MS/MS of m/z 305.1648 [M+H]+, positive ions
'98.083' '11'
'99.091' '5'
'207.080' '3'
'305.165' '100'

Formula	C20H20N2O
Fragments	99.091 C5H11N2+, 98.083 C5H10N2+
Smiles	CN1CCN(c2cc3ccccc3c(=O)c3ccccc23)CC1
Instrument	Orbitrap ID-X
Collision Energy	20% (normalized)
